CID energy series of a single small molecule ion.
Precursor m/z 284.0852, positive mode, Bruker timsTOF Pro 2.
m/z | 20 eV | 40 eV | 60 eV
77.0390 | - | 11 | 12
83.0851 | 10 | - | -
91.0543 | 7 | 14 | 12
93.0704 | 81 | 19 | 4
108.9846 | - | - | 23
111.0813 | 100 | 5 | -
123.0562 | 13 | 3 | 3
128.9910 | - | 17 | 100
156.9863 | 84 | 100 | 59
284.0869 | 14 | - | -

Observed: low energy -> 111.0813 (C7H11O+) base peak; high energy -> 128.9910 (C6H3ClF+) base peak.
{"adduct": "[M+H-H2O]+", "fragments": "156.9863 C7H3ClFO+; 128.9910 C6H3ClF+; 111.0813 C7H11O+; 93.0704 C7H9+; 91.0543 C7H7+; 83.0851 C6H11+; 77.0390 C6H5+", "formula": "C14H17ClFNO3", "smiles": "c1ccc(F)c(Cl)c1C(=O)NCC(CC(C)C)C(=O)O"}
